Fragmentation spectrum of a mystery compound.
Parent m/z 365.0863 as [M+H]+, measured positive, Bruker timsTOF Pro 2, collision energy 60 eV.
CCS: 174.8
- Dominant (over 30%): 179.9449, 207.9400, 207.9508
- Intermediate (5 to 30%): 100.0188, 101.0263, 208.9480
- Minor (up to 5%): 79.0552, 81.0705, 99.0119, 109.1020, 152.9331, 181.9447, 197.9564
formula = C17H21BrN2O2
smiles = CCCC1(COC)CCCN1C(=O)c1cccc(C#N)c1Br
